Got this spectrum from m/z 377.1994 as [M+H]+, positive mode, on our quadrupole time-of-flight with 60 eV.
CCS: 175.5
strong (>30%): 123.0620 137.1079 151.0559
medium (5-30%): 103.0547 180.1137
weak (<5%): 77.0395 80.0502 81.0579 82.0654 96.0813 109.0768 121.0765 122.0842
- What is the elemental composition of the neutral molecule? C19H25FN4O3
- SMILES: Cc1nn(C)c(C)c1CCNC(=O)NCCc1cc(F)cc2c1OCOC2
